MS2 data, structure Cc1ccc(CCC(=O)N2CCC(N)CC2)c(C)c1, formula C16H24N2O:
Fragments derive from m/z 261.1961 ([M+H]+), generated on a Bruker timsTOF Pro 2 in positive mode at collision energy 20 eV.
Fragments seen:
DOMINANT (over 30%): 84.0818 [C5H10N+] / 119.0862 [C9H11+] / 261.1973 [C16H25N2O+]. INTERMEDIATE (5 to 30%): 101.1080 [C5H13N2+] / 133.1020 [C10H13+] / 244.1702 [C16H22NO+]. MINOR (up to 5%): 161.0965 [C11H13O+].
